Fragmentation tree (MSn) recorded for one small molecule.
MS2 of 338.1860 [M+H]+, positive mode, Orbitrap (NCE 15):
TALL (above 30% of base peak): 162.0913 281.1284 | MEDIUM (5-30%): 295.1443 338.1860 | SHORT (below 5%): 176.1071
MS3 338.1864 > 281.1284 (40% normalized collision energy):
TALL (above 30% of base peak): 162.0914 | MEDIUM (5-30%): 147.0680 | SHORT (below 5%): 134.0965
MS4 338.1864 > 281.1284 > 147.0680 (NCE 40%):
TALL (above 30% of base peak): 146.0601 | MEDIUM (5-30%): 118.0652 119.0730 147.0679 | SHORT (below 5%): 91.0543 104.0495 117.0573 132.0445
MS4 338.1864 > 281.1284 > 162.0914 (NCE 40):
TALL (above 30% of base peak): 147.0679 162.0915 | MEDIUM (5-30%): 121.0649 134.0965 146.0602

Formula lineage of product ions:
C20H24N3O2+ -(C3H7N)-> C17H17N2O2+ -(C7H5NO)-> C10H12NO+
- What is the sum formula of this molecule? C20H23N3O2
- Predicted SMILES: CN1CCC2(C)c3cc(OC(=O)Nc4ccccc4)ccc3N(C)C12
- Name: Phenserine
